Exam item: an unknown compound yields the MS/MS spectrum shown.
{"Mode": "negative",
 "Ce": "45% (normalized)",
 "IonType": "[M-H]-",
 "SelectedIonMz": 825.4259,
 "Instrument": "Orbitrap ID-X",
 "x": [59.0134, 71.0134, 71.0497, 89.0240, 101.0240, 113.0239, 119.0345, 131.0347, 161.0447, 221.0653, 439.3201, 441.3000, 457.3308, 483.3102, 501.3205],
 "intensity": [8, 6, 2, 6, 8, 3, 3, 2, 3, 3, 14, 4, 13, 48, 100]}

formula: C42H66O16
smiles: CC1CCC2(C(=O)OC3OC(COC4OC(CO)C(O)C(O)C4O)C(O)C(O)C3O)CCC3(C)C(=CCC4C5(C)CCC(O)C(C)(C(=O)O)C5CCC43C)C2C1(C)O
